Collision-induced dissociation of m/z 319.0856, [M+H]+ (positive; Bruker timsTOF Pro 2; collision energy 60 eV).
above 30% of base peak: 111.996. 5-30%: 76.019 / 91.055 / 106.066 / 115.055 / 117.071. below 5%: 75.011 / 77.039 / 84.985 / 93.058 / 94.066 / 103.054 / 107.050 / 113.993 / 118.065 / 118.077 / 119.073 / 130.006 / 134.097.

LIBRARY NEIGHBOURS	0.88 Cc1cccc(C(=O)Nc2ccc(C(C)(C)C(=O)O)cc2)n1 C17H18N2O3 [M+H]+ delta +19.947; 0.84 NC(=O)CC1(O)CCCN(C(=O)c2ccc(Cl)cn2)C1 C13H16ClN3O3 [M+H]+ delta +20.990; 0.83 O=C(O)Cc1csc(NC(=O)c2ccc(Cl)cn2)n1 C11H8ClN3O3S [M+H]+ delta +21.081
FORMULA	C16H15ClN2O3
DIAGNOSTIC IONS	77.039 = phenyl
GROUPS	carboxylic acid; amide; benzene ring; pyridine; aryl chloride
SMILES	c1cc(Cl)cnc1C(=O)Nc1ccc(C(C)(C)C(=O)O)cc1
